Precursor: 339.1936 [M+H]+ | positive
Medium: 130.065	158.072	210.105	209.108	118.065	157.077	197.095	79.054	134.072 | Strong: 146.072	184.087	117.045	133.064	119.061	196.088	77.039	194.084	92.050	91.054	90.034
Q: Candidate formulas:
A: C18H22N6O (+2.4 ppm), C16H27N4O2P (-2.5 ppm), C10H23F5N6O (+2.9 ppm), C14H27FN2O6 (+3.0 ppm), C17H32ClFOS (+5.0 ppm); 35 CHNOPSFCl formulas within 10 ppm
Q: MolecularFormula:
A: C18H22N6O
Q: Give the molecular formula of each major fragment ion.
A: 196.088 C12H10N3+, 194.084 C13H10N2+, 184.087 C11H10N3+, 146.072 C8H8N3+, 119.061 C7H7N2+, 117.045 C7H5N2+, 92.050 C6H6N+, 77.039 C6H5+
Q: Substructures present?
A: methoxy; nitrile; pyridine; pyrrolidine
Q: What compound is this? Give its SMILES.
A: COCc1n[nH]c(C2CN(c3nc(C)ccc3C#N)CC2C2CC2)n1
Q: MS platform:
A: Bruker timsTOF Pro 2
Q: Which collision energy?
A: 60 eV
Q: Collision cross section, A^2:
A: 183.8
